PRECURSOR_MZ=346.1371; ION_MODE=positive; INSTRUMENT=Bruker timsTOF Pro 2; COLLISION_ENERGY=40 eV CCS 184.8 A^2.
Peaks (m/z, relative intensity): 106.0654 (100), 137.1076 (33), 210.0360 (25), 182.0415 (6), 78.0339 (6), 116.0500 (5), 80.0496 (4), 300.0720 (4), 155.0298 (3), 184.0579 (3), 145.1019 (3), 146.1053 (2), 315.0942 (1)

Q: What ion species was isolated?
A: [M+H]+
Q: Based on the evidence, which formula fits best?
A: C18H17F2N3O2
Q: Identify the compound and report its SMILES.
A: CC(c1ccccn1)N(C)C(=O)c1cc2c(OC(F)F)cccc2[nH]1
